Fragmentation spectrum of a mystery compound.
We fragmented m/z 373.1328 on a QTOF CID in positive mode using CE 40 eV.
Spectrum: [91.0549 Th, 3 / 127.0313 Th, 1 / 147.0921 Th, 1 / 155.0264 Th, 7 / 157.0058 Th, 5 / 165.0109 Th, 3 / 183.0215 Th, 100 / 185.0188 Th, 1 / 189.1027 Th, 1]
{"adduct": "[M+H]+", "neutral_mass": "372.1241", "precursor_ion": "C20H22ClN2O3+", "fragments": "183.0215 C9H8ClO2+; 157.0058 C7H6ClO2+; 155.0264 C8H8ClO+", "diagnostic_ions": "91.0549 = benzyl/tropylium", "formula": "C20H21ClN2O3", "rdbe": "11", "groups": "amide; tertiary amine; benzene ring; aryl chloride", "smiles": "CC(=O)Nc1cccc2c1CCN(Cc1cc(Cl)c3c(c1)OCCO3)C2"}
